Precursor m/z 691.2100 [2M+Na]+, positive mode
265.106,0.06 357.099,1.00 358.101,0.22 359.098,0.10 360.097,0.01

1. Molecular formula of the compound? C15H18N4O3S
2. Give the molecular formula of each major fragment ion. 357.099 C15H18N4NaO3S+, 265.106 C13H14N4NaO+
3. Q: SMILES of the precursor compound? O=C(NCCN1CCCS1(=O)=O)c1ccn(-c2ccccc2)n1
4. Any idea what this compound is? N-[2-(1,1-dioxo-1lambda6,2-thiazolidin-2-yl)ethyl]-1-phenyl-1H-pyrazole-3-carboxamide
5. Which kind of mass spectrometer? Bruker timsTOF Pro 2
6. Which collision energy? stepped 20/40/60 eV
7. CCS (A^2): 261.0
